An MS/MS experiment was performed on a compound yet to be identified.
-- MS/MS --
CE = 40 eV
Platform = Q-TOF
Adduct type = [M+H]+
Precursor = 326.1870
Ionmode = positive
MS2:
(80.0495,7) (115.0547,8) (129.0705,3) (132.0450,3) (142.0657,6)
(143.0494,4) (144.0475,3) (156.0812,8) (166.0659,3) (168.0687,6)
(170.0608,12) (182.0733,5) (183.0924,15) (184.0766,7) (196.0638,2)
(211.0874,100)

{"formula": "C19H23N3O2", "rdbe": "10", "name": "(1s,3s)-N-{[3-(1-benzofuran-2-yl)-1-methyl-1H-pyrazol-4-yl]methyl}-3-methoxy-N-methylcyclobutan-1-amine", "smiles": "COC1CC(N(C)Cc2cn(C)nc2-c2cc3ccccc3o2)C1"}
